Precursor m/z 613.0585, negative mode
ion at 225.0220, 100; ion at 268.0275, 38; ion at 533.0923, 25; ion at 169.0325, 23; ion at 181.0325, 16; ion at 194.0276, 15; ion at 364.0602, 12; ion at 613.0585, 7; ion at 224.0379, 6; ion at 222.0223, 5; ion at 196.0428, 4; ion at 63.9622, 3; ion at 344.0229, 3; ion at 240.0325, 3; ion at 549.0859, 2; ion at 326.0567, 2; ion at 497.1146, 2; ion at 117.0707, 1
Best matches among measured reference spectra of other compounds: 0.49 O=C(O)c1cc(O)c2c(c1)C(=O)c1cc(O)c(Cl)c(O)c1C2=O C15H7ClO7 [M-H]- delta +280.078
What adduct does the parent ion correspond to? [M-H]-
Possible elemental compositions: C24H18Cl2FN10O3P (-0.7 ppm), C17H21Cl2F5N8O5S (+0.8 ppm), C31H20ClN2O8P (+1.9 ppm), C29H24Cl2N2O7S (-3.8 ppm), C34H16F2N4O2S2 (-4.1 ppm); 587 CHNOPSFCl formulas within 5 ppm
What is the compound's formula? C29H24Cl2N2O7S
Label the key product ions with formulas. 533.0923 C28H22ClN2O5S-; 268.0275 C11H10NO5S-; 169.0325 C8H9O2S-
State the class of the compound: Amino acids, peptides, and analogues
Proposed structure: CS(=O)(=O)c1cccc(CC(NC(=O)c2c(Cl)cc3c(c2Cl)CCN(C(=O)c2ccc4ccoc4c2)C3)C(=O)O)c1
Substance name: Lifitegrast
Instrument: Orbitrap ID-X
CE: NCE 30%
